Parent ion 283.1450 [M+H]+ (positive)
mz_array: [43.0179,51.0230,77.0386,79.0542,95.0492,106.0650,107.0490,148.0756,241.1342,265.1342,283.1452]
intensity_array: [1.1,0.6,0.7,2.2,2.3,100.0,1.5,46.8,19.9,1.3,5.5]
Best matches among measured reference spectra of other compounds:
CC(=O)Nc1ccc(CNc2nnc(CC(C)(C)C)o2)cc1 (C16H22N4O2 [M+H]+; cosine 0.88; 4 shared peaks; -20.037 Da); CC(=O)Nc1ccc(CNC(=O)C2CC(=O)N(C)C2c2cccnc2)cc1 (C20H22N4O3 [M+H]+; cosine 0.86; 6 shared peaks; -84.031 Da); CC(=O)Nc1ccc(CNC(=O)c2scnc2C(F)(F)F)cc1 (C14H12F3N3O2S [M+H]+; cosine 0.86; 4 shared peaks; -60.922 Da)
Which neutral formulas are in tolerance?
C11H24Cl2N4 (-0.3 ppm), C14H19FN2O3 (-0.9 ppm), C9H20ClFN6O (+2.2 ppm), C15H23O3P (-2.7 ppm), C17H18N2O2 (+3.2 ppm); 12 CHNOPSFCl formulas within 5 ppm
From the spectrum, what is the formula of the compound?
C17H18N2O2
Degree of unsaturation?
10
Based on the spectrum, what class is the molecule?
Benzenoids > Benzene and substituted derivatives > Diphenylmethanes
Putative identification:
4',4''-Methylenebis(acetanilide)
Structure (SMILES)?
CC(=O)Nc1ccc(Cc2ccc(NC(C)=O)cc2)cc1
Which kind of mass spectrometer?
Orbitrap ID-X, MSn scans merged into one pseudo-MS2
Collision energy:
merged NCE 15/20/40/60
